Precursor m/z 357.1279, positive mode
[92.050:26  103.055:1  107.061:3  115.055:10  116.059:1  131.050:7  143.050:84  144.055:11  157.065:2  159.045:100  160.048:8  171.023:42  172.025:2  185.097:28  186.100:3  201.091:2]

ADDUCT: [M+H]+
CANDIDATE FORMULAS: C11H19ClF6N4 (+1.1 ppm), C19H20N2O3S (+3.3 ppm), C16H18F2N2O5 (+6.3 ppm), C13H25ClN2O5S (+9.4 ppm); 98 CHNOPSFCl formulas within 10 ppm
FORMULA: C19H20N2O3S
FRAGMENTS: 185.097 C13H13O+; 143.050 C10H7O+; 92.050 C6H6N+
SMILES: CCCOc1ccc(S(=O)(=O)NCc2ccccn2)c2ccccc12
INSTRUMENT: Bruker timsTOF Pro 2
COLLISION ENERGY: 40 eV
CCS: 187.5
